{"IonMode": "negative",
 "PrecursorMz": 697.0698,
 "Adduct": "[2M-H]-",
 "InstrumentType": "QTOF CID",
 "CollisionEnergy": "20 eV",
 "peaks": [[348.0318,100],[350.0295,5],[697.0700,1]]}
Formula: C13H16ClNO6S
Fragments: 348.0318 C13H15ClNO6S-
